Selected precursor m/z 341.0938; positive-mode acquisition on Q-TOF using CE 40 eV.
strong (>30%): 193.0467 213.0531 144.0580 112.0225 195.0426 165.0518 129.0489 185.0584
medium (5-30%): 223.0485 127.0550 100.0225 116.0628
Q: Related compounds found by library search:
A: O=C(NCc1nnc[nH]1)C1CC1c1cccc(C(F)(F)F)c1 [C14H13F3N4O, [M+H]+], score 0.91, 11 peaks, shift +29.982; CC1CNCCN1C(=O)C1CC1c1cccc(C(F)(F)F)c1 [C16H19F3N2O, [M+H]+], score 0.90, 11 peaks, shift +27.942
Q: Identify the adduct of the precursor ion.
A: [M+H]+
Q: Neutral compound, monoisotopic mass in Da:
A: 340.0857
Q: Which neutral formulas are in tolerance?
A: C16H15F3N2OS (+2.4 ppm), C14H18ClN4O2P (+2.7 ppm), C14H9FN8O2 (+9.6 ppm); 99 CHNOPSFCl formulas within 10 ppm
Q: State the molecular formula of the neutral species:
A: C16H15F3N2OS
Q: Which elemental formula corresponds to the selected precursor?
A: C16H16F3N2OS+
Q: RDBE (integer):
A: 9
Q: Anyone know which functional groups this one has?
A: amide, benzene ring, thiazole, trifluoromethyl
Q: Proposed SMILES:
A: O=C(NCCc1cscn1)C1CC1c1cccc(C(F)(F)F)c1
